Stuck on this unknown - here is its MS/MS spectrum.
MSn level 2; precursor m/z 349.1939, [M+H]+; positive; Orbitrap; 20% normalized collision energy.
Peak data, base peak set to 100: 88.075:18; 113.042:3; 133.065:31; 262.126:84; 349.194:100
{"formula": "C19H28N2O2S", "groups": "amide; tertiary amine; thioether; benzene ring; morpholine", "name": "2,5-dimethyl-N-{[4-(morpholin-4-yl)thian-4-yl]methyl}benzamide", "smiles": "Cc1ccc(C)c(C(=O)NCC2(N3CCOCC3)CCSCC2)c1"}
